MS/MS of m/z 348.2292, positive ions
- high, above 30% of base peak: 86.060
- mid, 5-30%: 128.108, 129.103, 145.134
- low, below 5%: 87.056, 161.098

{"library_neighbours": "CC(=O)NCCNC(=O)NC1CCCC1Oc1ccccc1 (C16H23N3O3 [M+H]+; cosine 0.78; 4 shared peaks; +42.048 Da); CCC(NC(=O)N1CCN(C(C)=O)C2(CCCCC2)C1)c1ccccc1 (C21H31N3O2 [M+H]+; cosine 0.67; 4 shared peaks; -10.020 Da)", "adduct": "[M+H]+", "formula": "C19H29N3O3", "precursor_ion": "C19H30N3O3+", "fragments": "145.134 C7H17N2O+, 129.103 C6H13N2O+, 128.108 C7H14NO+, 86.060 C4H8NO+", "smiles": "COc1cccc(C2CC(NC(=O)N(CCNC(C)=O)C(C)C)C2)c1", "name": "N-{2-[(propan-2-yl)({[(1r,3r)-3-(3-methoxyphenyl)cyclobutyl]carbamoyl})amino]ethyl}acetamide", "instrument": "Bruker timsTOF Pro 2", "collision_energy": "40 eV", "ccs": "196.8"}
